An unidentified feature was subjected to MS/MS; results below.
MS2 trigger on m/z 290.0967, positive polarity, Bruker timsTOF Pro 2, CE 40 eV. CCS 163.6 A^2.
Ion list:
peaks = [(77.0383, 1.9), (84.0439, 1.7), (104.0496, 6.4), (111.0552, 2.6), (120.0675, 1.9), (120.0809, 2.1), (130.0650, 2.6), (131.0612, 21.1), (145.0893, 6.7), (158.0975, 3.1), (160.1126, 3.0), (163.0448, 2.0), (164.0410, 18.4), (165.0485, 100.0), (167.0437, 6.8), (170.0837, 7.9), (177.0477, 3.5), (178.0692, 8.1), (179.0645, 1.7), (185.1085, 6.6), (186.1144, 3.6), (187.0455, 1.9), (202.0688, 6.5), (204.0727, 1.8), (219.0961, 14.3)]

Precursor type [M+H-NH3]+; M(neutral) = 290.0967 + 16.0193 = 306.1160 Da.
Of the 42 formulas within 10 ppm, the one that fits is C14H18N4O2S (+3.0 ppm, RDBE 8).
Main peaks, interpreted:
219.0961 C12H15N2S+, loss of C2HNO2
202.0688 C12H12NS+, loss of C2H4N2O2
165.0485 C8H9N2S+, loss of C6H7NO2
164.0410 C8H8N2S+, loss of C6H8NO2
131.0612 C8H7N2+, loss of C6H9NO2S
Assign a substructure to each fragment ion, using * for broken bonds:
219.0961 *C(Sc1nc(C)cc(C)c1C#N)C(C)C
165.0485 *Sc1nc(C)cc(C)c1C#N
164.0410 *Sc1nc(C)cc(C)c1C#N
131.0612 *c1nc(C)cc(C)c1C#N
Which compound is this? {2-[(3-cyano-4,6-dimethylpyridin-2-yl)sulfanyl]-3-methylbutanoyl}urea, C14H18N4O2S, SMILES N#Cc1c(C)cc(C)nc1SC(C(=O)NC(N)=O)C(C)C.
